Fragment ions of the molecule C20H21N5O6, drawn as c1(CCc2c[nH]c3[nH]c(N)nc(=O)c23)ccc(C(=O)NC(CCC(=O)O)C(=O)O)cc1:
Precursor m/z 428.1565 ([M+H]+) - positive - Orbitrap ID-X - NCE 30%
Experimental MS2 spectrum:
large (>30%) | 299.113, 163.061 [C7H7N4O+]
medium (5-30%) | 119.049 [C8H7O+]
small (<5%) | 281.103 [C15H13N4O2+], 57.070 [C4H9+]
